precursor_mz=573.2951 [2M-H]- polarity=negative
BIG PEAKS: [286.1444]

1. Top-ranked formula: C17H21NO3
2. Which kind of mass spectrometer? Bruker timsTOF Pro 2
3. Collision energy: 20 eV
4. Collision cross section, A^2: 239.2
